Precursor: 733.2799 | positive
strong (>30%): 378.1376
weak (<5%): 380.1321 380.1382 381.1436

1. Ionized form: [2M+Na]+
2. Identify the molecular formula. C17H23ClFN3O2
3. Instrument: Bruker timsTOF Pro 2
4. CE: 40 eV
5. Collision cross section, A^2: 266.5
